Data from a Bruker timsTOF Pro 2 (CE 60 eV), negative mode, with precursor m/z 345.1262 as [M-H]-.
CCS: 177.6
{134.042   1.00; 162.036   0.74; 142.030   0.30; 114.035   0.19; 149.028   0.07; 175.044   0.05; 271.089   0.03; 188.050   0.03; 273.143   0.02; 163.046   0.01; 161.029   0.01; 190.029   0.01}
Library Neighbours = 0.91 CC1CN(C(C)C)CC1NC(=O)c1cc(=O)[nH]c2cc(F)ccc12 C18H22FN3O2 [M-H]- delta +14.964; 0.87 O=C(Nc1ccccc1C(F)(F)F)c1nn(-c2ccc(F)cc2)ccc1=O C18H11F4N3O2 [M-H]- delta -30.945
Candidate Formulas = C18H19FN2O4 (+1.7 ppm), C13H29Cl2N2O2P (-2.6 ppm), C14H24ClN4O2P (+2.7 ppm), C15H20F6O2 (-9.5 ppm), C14H15FN8O2 (+9.5 ppm); 79 CHNOPSFCl formulas within 10 ppm
Formula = C18H19FN2O4
Name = 3-[1-(7-fluoro-2-oxo-1,2-dihydroquinoline-4-carbonyl)piperidin-3-yl]propanoic acid
Smiles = O=C(O)CCC1CCCN(C(=O)c2cc(=O)[nH]c3cc(F)ccc23)C1
